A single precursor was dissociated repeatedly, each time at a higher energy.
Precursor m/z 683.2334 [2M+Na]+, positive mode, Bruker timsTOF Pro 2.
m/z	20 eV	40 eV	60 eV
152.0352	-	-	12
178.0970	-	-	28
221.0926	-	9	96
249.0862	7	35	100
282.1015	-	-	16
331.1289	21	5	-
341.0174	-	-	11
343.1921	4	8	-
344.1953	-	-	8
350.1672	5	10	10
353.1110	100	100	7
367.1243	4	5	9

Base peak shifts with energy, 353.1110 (C17H18N2NaO5+) first, then 249.0862 (C12H13N2O4+) at the top of the ramp.
Formula: C17H18N2O5
Smiles: C(Oc1ccc([N+](=O)[O-])cc1)C(=O)N1CCCC1c1ccc(C)o1
